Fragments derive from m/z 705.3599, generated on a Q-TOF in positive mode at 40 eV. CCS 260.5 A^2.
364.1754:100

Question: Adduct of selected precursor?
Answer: [2M+Na]+
Question: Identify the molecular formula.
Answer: C18H23N5O2
Question: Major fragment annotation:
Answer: 364.1754 C18H23N5NaO2+
